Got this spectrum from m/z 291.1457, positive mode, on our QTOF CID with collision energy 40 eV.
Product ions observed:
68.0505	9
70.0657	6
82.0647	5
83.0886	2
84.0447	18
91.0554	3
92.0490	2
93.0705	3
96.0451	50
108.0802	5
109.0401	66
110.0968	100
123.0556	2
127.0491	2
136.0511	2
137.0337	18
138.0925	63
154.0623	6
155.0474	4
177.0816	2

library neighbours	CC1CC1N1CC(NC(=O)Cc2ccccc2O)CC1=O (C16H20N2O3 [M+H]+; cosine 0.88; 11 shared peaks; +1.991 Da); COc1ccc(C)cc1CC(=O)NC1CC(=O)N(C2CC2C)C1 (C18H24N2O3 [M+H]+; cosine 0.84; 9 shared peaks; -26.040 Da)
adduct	[M+H]+
neutral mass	290.1379
candidate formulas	C9H21F3N4OS (-1.4 ppm), C14H18N4O3 (+1.8 ppm), C12H23N2O4P (-3.9 ppm), C12H15FN8 (-6.7 ppm); 18 CHNOPSFCl formulas within 10 ppm
formula	C14H18N4O3
fragments	154.0623 C6H8N3O2+, 138.0925 C8H12NO+, 137.0337 C6H5N2O2+, 110.0968 C7H12N+, 109.0401 C5H5N2O+, 96.0451 C5H6NO+, 84.0447 C4H6NO+, 68.0505 C4H6N+
groups	amide; lactam; methoxy; pyrimidine
smiles	O=C1CC(NC(=O)c2ncc(OC)cn2)CN1C1CC1C
